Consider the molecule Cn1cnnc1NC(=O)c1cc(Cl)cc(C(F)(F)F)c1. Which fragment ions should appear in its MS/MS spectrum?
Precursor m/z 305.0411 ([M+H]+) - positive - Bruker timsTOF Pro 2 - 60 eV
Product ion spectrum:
- abundant (> 30 %): 178.9878 [C7H3ClF3+]
- less abundant (5–30 %): 144.0188, 206.9861
- low abundance (≤ 5 %): 143.0112, 128.9910, 158.9816
Ion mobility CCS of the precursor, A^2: 166.0
